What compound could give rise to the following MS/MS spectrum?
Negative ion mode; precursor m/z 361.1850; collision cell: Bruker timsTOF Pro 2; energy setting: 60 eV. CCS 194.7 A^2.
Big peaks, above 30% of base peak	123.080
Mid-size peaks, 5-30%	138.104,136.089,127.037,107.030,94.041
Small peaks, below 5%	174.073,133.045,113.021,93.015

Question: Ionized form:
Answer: [M-H]-
Question: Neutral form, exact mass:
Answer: 362.1918
Question: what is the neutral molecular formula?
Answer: C19H24F2N4O
Question: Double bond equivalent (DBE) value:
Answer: 9
Question: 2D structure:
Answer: CCCc1cc(NC(=O)N2CCCC(c3cc(F)ccc3F)C2)n(C)n1
